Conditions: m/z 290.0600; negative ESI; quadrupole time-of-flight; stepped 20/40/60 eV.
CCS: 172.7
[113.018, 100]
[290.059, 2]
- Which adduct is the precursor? [M-H]-
- Suggest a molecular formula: C13H13N3O3S
- Any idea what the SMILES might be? Cc1cnc(NC(=O)NCc2ccc3c(c2)OCO3)s1
